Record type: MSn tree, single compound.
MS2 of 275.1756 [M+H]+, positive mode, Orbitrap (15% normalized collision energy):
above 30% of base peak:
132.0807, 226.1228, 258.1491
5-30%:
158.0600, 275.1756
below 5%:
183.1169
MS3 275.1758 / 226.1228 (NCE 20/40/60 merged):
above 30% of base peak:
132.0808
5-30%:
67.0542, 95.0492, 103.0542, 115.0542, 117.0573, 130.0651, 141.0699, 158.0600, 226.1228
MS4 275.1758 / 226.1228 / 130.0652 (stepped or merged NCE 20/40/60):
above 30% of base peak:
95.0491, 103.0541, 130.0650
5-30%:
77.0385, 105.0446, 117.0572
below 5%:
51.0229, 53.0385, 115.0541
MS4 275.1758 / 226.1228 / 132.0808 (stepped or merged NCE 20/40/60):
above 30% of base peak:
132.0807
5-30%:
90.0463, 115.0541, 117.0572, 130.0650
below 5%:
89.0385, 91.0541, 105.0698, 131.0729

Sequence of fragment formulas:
C16H23N2O2+, minus CH7NO gives C15H16NO+, minus C6H8O gives C9H8N+
C16H23N2O2+, minus CH7NO gives C15H16NO+, minus C6H6O gives C9H10N+
formula	C16H22N2O2
smiles	COC1(CC(=O)NC2Cc3ccccc3C2N)CCC1
name	N-[(1R,2R)-1-amino-2,3-dihydro-1H-inden-2-yl]-2-(1-methoxycyclobutyl)acetamide
